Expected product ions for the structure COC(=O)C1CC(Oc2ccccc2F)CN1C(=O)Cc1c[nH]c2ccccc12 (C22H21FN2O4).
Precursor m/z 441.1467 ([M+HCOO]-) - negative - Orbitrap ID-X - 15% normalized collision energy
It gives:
44.998 [15](CHO2-) 111.024 [31](C9H3-) 395.140 [100](C22H20FN2O4-)
